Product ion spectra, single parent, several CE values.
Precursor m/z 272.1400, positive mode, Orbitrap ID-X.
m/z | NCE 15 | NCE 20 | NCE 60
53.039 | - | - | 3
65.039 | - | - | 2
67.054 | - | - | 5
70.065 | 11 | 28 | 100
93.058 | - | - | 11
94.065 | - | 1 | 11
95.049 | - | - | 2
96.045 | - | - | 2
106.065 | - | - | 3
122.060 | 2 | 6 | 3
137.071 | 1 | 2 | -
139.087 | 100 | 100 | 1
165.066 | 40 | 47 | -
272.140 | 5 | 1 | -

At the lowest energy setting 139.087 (C7H11N2O+) is the base peak; at the highest, 70.065 (C4H8N+) is.
Which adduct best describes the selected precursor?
[M+H]+
Top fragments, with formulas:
165.066 C8H9N2O2+, 139.087 C7H11N2O+, 94.065 C6H8N+, 93.058 C6H7N+, 70.065 C4H8N+
Deduce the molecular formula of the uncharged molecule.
C15H17N3O2
Predicted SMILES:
Cc1ccc(NC(=O)N2CCCC2c2ccon2)cc1
